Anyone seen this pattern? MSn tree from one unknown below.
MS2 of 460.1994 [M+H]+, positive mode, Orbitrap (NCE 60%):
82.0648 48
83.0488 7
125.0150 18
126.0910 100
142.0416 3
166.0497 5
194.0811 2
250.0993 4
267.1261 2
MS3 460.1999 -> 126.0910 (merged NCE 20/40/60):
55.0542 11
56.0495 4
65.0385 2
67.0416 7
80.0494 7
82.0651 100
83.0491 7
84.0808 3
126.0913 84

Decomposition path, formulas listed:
C24H31ClN3O4+ -(C17H19ClN2O3)-> C7H12NO+
Molecular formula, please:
C24H30ClN3O4
Structural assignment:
CCOC(=O)c1c(C)[nH]c(C(=O)N2CCC(CC(=O)NCc3ccccc3Cl)CC2)c1C
